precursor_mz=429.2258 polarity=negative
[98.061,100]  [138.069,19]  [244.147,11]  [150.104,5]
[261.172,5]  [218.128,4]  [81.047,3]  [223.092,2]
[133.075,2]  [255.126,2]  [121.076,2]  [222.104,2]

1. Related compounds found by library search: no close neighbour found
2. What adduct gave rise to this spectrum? [M+HCOO]-
3. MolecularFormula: C20H28N6O2
4. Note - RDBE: 10
5. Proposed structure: c1ncc(C2CN(C(=O)Cn3cc(C)cn3)CC2CNC(=O)C2(C)CC2)n1C
6. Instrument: Bruker timsTOF Pro 2
7. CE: 60 eV
8. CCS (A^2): 205.3
